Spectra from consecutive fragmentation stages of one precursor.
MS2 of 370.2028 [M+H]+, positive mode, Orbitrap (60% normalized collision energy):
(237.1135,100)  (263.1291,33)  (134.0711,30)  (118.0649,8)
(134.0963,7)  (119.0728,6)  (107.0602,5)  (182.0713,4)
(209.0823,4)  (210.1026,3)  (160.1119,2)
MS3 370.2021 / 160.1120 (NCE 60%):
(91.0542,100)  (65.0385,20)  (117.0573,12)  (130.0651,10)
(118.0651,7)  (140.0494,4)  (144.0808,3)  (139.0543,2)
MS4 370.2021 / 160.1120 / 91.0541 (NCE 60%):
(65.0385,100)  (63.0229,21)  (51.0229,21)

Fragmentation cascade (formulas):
C23H24N5+, minus C12H10N4 gives C11H14N+, minus C4H7N gives C7H7+
What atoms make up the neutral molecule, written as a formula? C23H23N5
Propose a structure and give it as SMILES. Cc1ccccc1N1CCN(c2nccn3nc(-c4ccccc4)cc23)CC1
So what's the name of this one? 1-(2-METHYLPHENYL)-4-{2-PHENYLPYRAZOLO[1,5-A]PYRAZIN-4-YL}PIPERAZINE
